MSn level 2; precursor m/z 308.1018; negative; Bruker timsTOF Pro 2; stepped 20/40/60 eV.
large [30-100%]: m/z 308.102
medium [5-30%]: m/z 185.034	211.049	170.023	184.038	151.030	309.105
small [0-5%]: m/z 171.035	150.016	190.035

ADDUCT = [M-H]-
NEUTRAL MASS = 309.1089
PRECURSOR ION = C15H13F3N3O-
FRAGMENTS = 211.049 C10H6F3N2-, 185.034 C8H4F3N2-, 170.023 C8H3F3N-
FORMULA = C15H14F3N3O
RDBE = 9
GROUPS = lactam, aniline nitrogen, nitrile, benzene ring, trifluoromethyl
SMILES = C1(=O)C(Nc2ccc(C#N)c(C(F)(F)F)c2)CCN1C1CC1
NAME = 4-[(1-cyclopropyl-2-oxopyrrolidin-3-yl)amino]-2-(trifluoromethyl)benzonitrile
